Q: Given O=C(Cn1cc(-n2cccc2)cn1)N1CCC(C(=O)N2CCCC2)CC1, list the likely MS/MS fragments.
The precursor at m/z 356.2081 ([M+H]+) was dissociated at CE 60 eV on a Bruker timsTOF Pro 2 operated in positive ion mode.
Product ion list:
+++, > 30 % | 92.0501 / 119.0612 / 146.0721
++, 5–30 % | 72.0811 / 82.0654 / 84.0807 / 96.0816 / 117.0579
